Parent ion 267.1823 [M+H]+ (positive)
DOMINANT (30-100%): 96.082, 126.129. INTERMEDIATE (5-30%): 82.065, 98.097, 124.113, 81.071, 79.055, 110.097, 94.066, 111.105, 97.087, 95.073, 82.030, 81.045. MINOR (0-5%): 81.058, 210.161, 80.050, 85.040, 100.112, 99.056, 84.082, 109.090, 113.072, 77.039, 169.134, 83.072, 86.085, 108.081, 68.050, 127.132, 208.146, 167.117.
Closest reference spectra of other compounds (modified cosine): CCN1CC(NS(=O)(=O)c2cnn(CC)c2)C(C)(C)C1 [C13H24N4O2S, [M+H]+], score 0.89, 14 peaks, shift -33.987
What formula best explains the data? C13H22N4O2
Structure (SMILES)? C(=O)(Cc1nonc1C)NC1CN(CC)CC1(C)C
Which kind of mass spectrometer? Bruker timsTOF Pro 2
CE: 60 eV
CCS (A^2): 163.9
